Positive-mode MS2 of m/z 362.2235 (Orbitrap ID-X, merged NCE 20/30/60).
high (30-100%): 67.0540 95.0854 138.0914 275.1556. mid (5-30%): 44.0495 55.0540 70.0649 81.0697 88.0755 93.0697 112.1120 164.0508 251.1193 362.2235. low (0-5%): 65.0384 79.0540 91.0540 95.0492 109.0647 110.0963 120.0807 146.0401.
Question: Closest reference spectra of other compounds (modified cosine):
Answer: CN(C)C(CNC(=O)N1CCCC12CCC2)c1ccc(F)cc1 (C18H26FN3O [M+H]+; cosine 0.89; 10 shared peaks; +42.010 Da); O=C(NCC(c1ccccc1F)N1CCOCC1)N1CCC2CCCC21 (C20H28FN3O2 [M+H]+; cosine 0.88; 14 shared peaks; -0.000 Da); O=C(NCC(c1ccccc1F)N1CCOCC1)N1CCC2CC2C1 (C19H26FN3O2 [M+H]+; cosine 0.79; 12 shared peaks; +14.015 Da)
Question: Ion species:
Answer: [M+H]+
Question: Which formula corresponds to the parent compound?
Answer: C20H28FN3O2
Question: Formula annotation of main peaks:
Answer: 275.1556 C16H20FN2O+, 138.0914 C8H12NO+, 95.0854 C7H11+
Question: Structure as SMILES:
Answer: C1CN(C(=O)NCC(c2ccccc2F)N2CCOCC2)CC1C1CC1
